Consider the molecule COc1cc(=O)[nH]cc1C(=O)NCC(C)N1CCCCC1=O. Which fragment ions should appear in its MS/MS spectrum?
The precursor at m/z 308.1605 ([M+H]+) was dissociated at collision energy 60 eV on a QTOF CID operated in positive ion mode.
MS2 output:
[70.0666 2] [C4H8N+]
[77.0034 4] [C5HO+]
[82.0666 11] [C5H8N+]
[84.0452 4] [C4H6NO+]
[84.0821 3] [C5H10N+]
[92.9983 30] [C5HO2+]
[94.0298 5] [C5H4NO+]
[96.0817 9] [C6H10N+]
[100.0768 3] [C5H10NO+]
[108.0453 4] [C6H6NO+]
[109.0297 8] [C6H5O2+]
[112.1132 34] [C7H14N+]
[120.0088 9] [C6H2NO2+]
[122.0248 7] [C6H4NO2+]
[124.0401 13] [C6H6NO2+]
[125.0243 9]
[140.1082 100] [C8H14NO+]
[152.0349 56] [C7H6NO3+]
CCS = 173.2
